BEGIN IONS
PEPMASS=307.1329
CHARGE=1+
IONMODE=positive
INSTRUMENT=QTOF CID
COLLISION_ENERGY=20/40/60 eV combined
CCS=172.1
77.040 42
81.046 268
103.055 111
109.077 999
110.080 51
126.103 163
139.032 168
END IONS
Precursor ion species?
[M+H]+
Molecular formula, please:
C15H19ClN4O
Elucidated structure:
C(C)(NC(=O)NCc1ccn(CC)n1)c1ccc(Cl)cc1
What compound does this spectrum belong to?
1-[(1R)-1-(4-chlorophenyl)ethyl]-3-[(1-ethyl-1H-pyrazol-3-yl)methyl]urea
